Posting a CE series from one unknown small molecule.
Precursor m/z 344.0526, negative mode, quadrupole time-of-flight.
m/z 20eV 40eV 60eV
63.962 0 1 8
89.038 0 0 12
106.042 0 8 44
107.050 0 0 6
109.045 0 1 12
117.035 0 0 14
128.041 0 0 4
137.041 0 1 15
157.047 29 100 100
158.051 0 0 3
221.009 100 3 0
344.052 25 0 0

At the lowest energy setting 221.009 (C8H7F2O3S-) is the base peak; at the highest, 157.047 (C8H7F2O-) is.
adduct	[M-H]-
formula	C13H13F2N3O4S
smiles	C=CCn1c(S(=O)(=O)Cc2ccc(OC(F)F)cc2)n[nH]c1=O
name	3-{[4-(difluoromethoxy)phenyl]methanesulfonyl}-4-(prop-2-en-1-yl)-4,5-dihydro-1H-1,2,4-triazol-5-one
